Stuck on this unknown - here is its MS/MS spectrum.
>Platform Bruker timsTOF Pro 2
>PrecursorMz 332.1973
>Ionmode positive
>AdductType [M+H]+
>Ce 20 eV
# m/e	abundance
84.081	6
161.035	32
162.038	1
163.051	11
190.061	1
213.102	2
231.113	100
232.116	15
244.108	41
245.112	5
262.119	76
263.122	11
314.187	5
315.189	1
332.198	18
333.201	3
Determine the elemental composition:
C18H25N3O3
Inferred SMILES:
CC(C)(C)Cn1c(=O)[nH]c2cccc(C(=O)NCC3CC(O)C3)c21
